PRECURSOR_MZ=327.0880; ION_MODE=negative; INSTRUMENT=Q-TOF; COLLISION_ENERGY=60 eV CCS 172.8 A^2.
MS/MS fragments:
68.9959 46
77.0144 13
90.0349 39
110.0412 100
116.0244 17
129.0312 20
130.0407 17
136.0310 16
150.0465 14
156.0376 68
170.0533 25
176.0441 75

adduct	[M-H]-
neutral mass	328.0947
precursor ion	C14H11F4N4O-
fragments	176.0441 C6H5F3N3-; 156.0376 C6H4F2N3-; 110.0412 C6H5FN-
formula	C14H12F4N4O
rdbe	9
groups	amide, aniline nitrogen, benzene ring, pyrimidine, trifluoromethyl, aryl fluoride
smiles	CN(CC(=O)Nc1cccc(F)c1)c1nccc(C(F)(F)F)n1
